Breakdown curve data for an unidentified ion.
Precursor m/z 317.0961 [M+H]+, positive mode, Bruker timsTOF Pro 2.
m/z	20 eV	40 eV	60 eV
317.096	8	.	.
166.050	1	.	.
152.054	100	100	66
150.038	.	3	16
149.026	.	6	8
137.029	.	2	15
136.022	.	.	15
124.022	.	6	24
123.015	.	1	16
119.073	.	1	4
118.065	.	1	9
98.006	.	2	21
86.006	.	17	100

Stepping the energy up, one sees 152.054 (C8H10NS+) lose its lead to 86.006 (C3H4NS+).
Q: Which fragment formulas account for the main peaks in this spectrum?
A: 152.054 C8H10NS+, 150.038 C8H8NS+, 137.029 C7H7NS+, 136.022 C7H6NS+, 124.022 C6H6NS+, 123.015 C6H5NS+, 98.006 C4H4NS+, 86.006 C3H4NS+
Q: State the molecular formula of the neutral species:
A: C16H16N2O3S
Q: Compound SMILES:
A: O=C(O)c1ccc(C(=O)NC2(c3nccs3)CCCC2)cc1
